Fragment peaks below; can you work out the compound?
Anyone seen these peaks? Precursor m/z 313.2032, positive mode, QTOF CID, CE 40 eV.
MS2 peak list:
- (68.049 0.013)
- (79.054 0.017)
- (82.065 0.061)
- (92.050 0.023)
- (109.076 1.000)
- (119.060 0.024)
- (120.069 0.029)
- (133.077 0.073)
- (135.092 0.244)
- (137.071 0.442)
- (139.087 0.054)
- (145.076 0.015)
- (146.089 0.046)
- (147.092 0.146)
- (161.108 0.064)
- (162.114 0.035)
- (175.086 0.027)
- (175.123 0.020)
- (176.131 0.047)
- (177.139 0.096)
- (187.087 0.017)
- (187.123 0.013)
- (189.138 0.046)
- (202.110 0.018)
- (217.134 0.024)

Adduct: [M+H]+
Formula: C18H24N4O
Smiles: Cc1cc(C)n(CC(=O)N2c3ccccc3N(C)CCC2C)n1
